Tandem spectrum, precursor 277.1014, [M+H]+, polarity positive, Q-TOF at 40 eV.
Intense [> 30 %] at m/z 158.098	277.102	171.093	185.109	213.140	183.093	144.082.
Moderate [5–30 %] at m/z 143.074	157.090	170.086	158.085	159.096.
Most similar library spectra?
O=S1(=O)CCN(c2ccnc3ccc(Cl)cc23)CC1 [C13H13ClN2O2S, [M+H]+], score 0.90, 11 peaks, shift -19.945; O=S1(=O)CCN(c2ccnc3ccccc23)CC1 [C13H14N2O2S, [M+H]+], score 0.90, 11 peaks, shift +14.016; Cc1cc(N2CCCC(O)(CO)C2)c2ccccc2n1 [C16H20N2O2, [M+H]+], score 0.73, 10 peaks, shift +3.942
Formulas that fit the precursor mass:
C14H16N2O2S (+3.2 ppm), C19H13FO (-3.3 ppm), C11H20N2O2S2 (-9.0 ppm); 36 CHNOPSFCl formulas within 10 ppm
Molecular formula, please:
C14H16N2O2S
Formula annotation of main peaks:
213.140 C14H17N2+; 185.109 C12H13N2+; 183.093 C12H11N2+; 171.093 C11H11N2+; 158.085 C10H10N2+; 144.082 C10H10N+; 143.074 C10H9N+
What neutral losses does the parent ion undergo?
O2S (sulfur dioxide) to 213.140
Structure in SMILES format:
N1(c2cc(C)nc3ccccc23)CCS(=O)(=O)CC1
